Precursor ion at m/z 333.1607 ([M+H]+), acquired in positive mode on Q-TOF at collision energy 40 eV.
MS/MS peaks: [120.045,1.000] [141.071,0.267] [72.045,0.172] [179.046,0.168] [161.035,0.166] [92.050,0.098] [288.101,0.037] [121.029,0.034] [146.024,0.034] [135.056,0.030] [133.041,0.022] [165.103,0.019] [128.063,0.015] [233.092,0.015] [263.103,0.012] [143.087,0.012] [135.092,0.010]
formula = C21H20N2O2
smiles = C(=O)(Cc1cccc2ccccc12)Nc1ccc(C(=O)N(C)C)cc1
